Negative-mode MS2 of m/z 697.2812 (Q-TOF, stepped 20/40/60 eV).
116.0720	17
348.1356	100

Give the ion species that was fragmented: [2M-H]-. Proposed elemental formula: C17H20FN3O4. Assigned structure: CCC(C)(NC(=O)CCc1nc(-c2ccc(F)c(C)c2)no1)C(=O)O.
